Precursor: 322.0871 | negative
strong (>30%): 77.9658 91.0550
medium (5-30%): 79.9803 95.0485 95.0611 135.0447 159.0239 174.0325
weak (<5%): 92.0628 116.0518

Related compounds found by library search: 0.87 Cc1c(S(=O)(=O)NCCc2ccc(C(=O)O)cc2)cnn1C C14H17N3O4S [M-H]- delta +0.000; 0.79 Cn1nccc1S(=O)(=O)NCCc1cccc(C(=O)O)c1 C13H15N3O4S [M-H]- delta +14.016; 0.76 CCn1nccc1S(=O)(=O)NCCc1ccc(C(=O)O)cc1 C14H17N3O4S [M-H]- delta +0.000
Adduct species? [M-H]-
Q: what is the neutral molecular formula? C14H17N3O4S
Product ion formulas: 135.0447 C8H7O2-; 95.0611 C5H7N2-; 95.0485 C6H7O-; 91.0550 C7H7-; 77.9658 NO2S-
Neutral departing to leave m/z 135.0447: C6H9N3O2S
Structural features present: carboxylic acid, sulfonamide, benzene ring, pyrazole
Deduced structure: Cc1cnn(C)c1S(=O)(=O)NCCc1ccc(C(=O)O)cc1
Which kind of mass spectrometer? Bruker timsTOF Pro 2
Which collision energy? 60 eV
Collision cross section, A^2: 168.8
